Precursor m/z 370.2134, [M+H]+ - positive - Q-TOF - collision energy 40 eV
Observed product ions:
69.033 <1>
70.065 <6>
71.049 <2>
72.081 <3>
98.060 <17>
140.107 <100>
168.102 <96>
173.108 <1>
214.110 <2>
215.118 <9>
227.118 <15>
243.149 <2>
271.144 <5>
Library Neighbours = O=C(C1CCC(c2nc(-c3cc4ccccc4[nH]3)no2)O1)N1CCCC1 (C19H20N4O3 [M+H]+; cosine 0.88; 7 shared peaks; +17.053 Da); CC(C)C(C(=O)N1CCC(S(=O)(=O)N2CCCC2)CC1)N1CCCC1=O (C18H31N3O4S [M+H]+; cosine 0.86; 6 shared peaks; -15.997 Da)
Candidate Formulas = C15H33Cl2N5O (-0.3 ppm), C21H27N3O3 (+2.4 ppm), C21H27F4N (-5.0 ppm), C16H33F2N3S2 (-6.2 ppm), C15H32FN3O4S (-9.8 ppm); 44 CHNOPSFCl formulas within 10 ppm
Formula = C21H27N3O3
Groups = amide; aniline nitrogen; benzene ring; pyrrolidine
Smiles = O=C(C1CCC(C(=O)N2CCN(C3CC3)c3ccccc32)O1)N1CCCC1
